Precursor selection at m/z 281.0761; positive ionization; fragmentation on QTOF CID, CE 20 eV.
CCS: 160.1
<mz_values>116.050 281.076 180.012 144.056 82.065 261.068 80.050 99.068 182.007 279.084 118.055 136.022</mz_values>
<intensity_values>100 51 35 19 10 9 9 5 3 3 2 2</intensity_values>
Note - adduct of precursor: [M+H-H2O]+. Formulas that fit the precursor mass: C21H11FO (0.0 ppm), C13H15FN2O3S (+2.2 ppm), C18H12F2O2 (-3.9 ppm), C9H14F3N4O2P (-4.2 ppm); 51 CHNOPSFCl formulas within 10 ppm. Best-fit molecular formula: C13H15FN2O3S. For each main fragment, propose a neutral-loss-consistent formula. 261.068 C13H13N2O2S+; 180.012 C8H6NO2S+; 116.050 C8H6N+; 99.068 C5H9NO+; 82.065 C5H8N+. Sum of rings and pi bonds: 7. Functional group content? alcohol, nitrile, sulfonamide, benzene ring, pyrrolidine. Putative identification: 3-{[(2S,4S)-4-fluoro-2-(hydroxymethyl)pyrrolidin-1-yl]sulfonyl}-4-methylbenzonitrile. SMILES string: Cc1ccc(C#N)cc1S(=O)(=O)N1CC(F)CC1CO.
